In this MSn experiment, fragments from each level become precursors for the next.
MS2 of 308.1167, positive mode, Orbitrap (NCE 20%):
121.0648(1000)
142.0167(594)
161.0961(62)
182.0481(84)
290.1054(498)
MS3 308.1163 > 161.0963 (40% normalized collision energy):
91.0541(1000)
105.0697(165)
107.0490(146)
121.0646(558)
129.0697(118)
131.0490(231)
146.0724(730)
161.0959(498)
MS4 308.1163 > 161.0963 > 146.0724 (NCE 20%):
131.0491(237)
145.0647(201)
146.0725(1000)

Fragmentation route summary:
C15H19ClN3O2+ -(C4H6ClN3O)-> C11H13O+ -(CH3)-> C10H10O+
ADDUCT	[M+H]+
FORMULA	C15H18ClN3O2
SMILES	COc1ccc(CC(C)(O)CNc2ncc(Cl)cn2)cc1
